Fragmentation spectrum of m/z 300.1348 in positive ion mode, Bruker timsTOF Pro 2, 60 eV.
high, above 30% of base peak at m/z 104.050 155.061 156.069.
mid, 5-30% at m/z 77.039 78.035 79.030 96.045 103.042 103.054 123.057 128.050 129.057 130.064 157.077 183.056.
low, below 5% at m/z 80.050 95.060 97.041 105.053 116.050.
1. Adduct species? [M+H]+
2. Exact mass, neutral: 299.1270
3. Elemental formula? C16H17N3O3
4. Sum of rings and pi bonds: 10
5. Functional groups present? carboxylic acid, amide, benzene ring, pyrimidine
6. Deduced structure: CC(NC(=O)c1cnc(-c2ccccc2)nc1)C(C)C(=O)O
